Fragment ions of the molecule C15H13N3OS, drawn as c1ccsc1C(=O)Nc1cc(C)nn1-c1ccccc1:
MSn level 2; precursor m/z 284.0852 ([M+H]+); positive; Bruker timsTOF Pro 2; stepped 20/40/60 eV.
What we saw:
dominant, > 30 %: m/z 110.9902, 284.0856
intermediate, 5–30 %: m/z 82.9949, 174.1028, 175.0891
Ion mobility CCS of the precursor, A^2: 164.2
